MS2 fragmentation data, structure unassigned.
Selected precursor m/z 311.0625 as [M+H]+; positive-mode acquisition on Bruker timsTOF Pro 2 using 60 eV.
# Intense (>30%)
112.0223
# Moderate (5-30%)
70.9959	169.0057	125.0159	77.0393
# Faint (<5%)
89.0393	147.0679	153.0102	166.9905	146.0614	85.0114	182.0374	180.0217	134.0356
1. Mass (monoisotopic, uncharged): 310.0543
2. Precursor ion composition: C14H16ClN2O2S+
3. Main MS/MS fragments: 169.0057 C8H6ClO2+, 125.0159 C7H6Cl+, 112.0223 C5H6NS+, 77.0393 C6H5+
4. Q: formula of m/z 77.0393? C6H5+
5. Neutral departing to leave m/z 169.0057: C6H10N2S
6. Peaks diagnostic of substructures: 125.0159 = chlorobenzyl; 77.0393 = phenyl
7. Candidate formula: C14H15ClN2O2S
8. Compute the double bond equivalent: 8
9. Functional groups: carboxylic acid; tertiary amine; benzene ring; thiazole; aryl chloride
10. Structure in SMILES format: C(=O)(O)c1cccc(Cl)c1CN(C)Cc1cnc(C)s1
11. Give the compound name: 3-chloro-2-({methyl[(2-methyl-1,3-thiazol-5-yl)methyl]amino}methyl)benzoic acid
